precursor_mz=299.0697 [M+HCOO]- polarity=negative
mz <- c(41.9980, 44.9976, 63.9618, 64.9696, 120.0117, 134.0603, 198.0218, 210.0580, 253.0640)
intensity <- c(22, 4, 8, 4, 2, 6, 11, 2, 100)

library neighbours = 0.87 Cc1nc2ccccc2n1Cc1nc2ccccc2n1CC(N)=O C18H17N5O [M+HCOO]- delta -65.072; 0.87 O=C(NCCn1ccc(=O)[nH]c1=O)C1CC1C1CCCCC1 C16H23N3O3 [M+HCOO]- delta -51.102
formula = C11H14N2O3S
smiles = Cc1ccc(S(=O)(=O)NC2CC2)cc1C(N)=O
instrument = Orbitrap ID-X
collision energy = NCE 15/20/60 merged
